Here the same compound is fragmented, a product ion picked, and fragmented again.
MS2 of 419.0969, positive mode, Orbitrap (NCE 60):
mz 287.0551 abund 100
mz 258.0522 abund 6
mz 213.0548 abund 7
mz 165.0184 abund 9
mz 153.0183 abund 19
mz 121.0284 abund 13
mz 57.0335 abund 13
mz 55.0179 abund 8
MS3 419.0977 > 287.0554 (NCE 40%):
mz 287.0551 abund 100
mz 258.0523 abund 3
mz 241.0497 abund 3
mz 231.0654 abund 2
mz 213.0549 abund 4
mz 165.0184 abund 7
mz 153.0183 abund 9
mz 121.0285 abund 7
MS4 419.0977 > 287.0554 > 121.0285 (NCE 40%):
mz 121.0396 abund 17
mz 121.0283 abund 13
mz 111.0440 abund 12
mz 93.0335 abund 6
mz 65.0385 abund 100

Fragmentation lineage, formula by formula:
C20H19O10+ -(C5H8O4)-> C15H11O6+
1. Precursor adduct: [M+H]+
2. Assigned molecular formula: C20H18O10
3. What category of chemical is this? Flavonoids / Flavonoid glycosides
4. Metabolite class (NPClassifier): Shikimates and Phenylpropanoids; Flavonoids
5. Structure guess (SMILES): c1(OC2OC(CO)C(O)C2O)c(-c2ccc(O)cc2)oc2cc(O)cc(O)c2c1=O
6. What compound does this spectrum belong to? Juglanin
7. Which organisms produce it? Rosa gallica, Polygonum aviculare, Phlebodium decumanum, Rosa rugosa, among others
